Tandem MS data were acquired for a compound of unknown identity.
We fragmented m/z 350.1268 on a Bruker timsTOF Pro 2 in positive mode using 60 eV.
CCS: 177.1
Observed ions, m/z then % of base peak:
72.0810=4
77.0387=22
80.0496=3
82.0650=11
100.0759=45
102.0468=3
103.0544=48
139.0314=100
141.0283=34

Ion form [M+H]+; neutral M computed as 350.1268 - 1.0073 = 349.1195.
Of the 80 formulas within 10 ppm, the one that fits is C17H20ClN3O3 (+0.6 ppm, RDBE 9).
Fragment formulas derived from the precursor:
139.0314 C8H8Cl+, loss of C9H13N3O3
103.0544 C8H7+, loss of C9H14ClN3O3
100.0759 C5H10NO+, loss of C12H11ClN2O2; methylene-morpholinium
82.0650 C5H8N+, loss of C12H13ClN2O3
77.0387 C6H5+, loss of C11H16ClN3O3; phenyl
Proposed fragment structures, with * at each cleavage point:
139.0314 *Cc1cccc(C)c1Cl
103.0544 *Cc1cccc(C)c1*
100.0759 *C1C(C)OCCN1*
In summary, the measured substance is Cc1noc(C2C(C)OCCN2C(=O)Cc2cccc(C)c2Cl)n1, of composition C17H20ClN3O3.
